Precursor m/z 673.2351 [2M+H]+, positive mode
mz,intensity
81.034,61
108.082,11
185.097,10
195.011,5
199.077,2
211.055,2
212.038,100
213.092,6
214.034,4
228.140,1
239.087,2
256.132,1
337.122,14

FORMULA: C16H20N2O4S
FRAGMENTS: 337.122 C16H21N2O4S+; 213.092 C14H13O2+; 212.038 C9H10NO3S+; 195.011 C9H7O3S+; 108.082 C7H10N+; 81.034 C5H5O+
NAME: N-ethyl-N-[(furan-3-yl)methyl]-3,4-dimethyl-5-sulfamoylbenzamide
SMILES: CCN(Cc1ccoc1)C(=O)c1cc(C)c(C)c(S(N)(=O)=O)c1
INSTRUMENT: Bruker timsTOF Pro 2
COLLISION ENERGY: 60 eV
CCS: 243.7
